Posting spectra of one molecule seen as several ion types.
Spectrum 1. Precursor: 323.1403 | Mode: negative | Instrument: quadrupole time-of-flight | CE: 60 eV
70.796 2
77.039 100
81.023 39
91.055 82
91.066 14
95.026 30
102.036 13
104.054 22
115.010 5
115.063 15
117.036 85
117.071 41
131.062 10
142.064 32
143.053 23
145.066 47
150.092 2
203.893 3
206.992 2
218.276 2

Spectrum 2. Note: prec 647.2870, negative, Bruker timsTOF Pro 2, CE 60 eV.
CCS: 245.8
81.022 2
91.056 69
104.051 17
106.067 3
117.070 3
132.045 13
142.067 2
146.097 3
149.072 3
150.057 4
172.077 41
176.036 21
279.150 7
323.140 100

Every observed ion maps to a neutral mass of 324.1476 from 323.1403 as [M-H]-, 324.1471 from 647.2870 as [2M-H]-.
Q: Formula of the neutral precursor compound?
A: C19H20N2O3
Q: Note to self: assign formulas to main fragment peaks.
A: from the [M-H]- precursor, 145.066 C10H9O-; 117.071 C9H9-; 117.036 C8H5O-; 91.055 C7H7-; 77.039 C6H5-
Q: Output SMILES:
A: O=C(NCc1cccc(C(=O)O)c1)NCC1CC1c1ccccc1
